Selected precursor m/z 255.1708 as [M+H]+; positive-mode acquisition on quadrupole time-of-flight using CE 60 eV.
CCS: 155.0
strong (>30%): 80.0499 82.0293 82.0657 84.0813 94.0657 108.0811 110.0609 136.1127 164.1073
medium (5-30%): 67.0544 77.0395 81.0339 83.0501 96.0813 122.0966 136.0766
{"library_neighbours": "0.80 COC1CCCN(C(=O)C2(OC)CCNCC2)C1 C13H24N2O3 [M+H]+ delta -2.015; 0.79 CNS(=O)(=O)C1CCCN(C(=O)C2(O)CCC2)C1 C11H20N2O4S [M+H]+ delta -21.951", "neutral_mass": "254.1630", "candidate_formulas": "C13H22N2O3 (+1.9 ppm), C10H23FN2O4 (-2.6 ppm), C7H23N6O2P (+6.0 ppm), C11H19FN6 (-7.9 ppm), C13H25ClF2 (+8.8 ppm); 8 CHNOPSFCl formulas within 10 ppm", "formula": "C13H22N2O3", "precursor_ion": "C13H23N2O3+", "smiles": "CNC(=O)C1CCCN(C(=O)C2(COC)CC2)C1"}
